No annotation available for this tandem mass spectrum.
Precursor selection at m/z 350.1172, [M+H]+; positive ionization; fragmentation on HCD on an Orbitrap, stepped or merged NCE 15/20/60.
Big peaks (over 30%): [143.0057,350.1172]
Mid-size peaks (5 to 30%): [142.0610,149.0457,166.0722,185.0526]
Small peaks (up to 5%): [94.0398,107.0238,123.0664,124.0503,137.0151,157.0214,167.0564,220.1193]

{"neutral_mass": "349.1106", "fragments": "185.0526 C10H11ClF+; 166.0722 C6H8N5O+; 149.0457 C6H5N4O+; 143.0057 C7H5ClF+", "formula": "C16H17ClFN5O", "smiles": "CC(C)C(Nc1nc2c(cnn2C)c(=O)[nH]1)c1ccc(Cl)cc1F"}
